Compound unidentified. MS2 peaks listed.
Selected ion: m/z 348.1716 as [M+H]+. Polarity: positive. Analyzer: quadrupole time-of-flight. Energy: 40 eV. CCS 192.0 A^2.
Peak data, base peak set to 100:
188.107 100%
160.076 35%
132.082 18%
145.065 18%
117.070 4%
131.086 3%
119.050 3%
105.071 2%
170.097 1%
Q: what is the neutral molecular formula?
C21H21N3O2
Suggested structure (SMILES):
Cc1ccc(-c2noc(CN3CCC4(C3)OCc3ccccc34)n2)cc1
